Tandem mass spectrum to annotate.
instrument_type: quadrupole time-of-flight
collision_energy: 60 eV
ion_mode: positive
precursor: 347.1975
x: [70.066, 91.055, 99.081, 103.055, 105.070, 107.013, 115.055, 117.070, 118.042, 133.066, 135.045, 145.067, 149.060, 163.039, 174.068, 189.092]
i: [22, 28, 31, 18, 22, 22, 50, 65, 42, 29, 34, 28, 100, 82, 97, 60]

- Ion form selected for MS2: [M+H]+
- What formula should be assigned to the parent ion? C19H27N2O4+
- Which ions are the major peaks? 174.068 C11H10O2+, 149.060 C9H9O2+, 117.070 C9H9+
- What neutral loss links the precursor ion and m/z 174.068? C8H17N2O2
- Which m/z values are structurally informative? 91.055 = benzyl/tropylium; 70.066 = pyrrolinium (proline/pyrrolidine immonium)
- Which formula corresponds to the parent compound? C19H26N2O4
- Sum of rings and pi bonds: 8
- Molecular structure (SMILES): O=C(NCC1CCOCC1)N1CCCC1c1cccc2c1OCCO2
